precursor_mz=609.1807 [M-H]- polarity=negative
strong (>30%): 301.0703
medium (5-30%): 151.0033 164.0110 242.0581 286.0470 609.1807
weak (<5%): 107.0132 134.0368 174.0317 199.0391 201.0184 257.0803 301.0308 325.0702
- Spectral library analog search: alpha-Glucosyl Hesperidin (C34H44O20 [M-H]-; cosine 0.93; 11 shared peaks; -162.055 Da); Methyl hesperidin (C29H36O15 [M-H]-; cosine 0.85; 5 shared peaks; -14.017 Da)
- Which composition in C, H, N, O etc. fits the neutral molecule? C28H34O15
- Fragment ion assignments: 325.0702 C18H13O6-; 301.0703 C16H13O6-; 286.0470 C15H10O6-; 242.0581 C14H10O4-; 201.0184 C11H5O4-; 164.0110 C8H4O4-; 151.0033 C7H3O4-; 134.0368 C8H6O2-
- Which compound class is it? Flavonoids / Flavonoid glycosides
- Assign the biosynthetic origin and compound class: Shikimates and Phenylpropanoids > Flavonoids > Flavanones
- Structural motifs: ketone, phenol, alcohol, methoxy, glycoside, benzene ring
- Write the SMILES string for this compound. COc1ccc(C2CC(=O)c3c(O)cc(OC4OC(COC5OC(C)C(O)C(O)C5O)C(O)C(O)C4O)cc3O2)cc1O
- Exam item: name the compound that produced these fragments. hesperidin
- Organisms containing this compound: Citrus reticulata, Citrus deliciosa and 56 more
- Which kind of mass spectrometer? Orbitrap ID-X
- Energy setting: NCE 20/30/60 merged
